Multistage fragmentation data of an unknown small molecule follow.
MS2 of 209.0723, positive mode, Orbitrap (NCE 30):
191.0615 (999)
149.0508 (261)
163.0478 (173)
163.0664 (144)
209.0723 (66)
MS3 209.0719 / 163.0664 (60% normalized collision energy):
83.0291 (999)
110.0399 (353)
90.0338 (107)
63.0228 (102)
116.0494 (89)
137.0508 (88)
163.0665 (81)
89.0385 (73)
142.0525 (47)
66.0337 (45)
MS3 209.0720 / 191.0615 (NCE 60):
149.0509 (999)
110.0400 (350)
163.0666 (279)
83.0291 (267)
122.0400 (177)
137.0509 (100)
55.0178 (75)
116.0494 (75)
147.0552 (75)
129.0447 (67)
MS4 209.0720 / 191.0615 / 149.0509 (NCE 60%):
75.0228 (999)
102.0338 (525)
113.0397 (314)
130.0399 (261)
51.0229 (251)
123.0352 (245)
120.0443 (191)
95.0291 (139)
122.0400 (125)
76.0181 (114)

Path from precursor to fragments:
C10H10FN2O2+, minus CH2O2 gives C9H8FN2+
C10H10FN2O2+, minus H2O gives C10H8FN2O+, minus C2H2O gives C8H6FN2+
Adduct: [M+H]+
Formula: C10H9FN2O2
Smiles: [nH]1c(CCC(=O)O)nc2c(F)cccc12
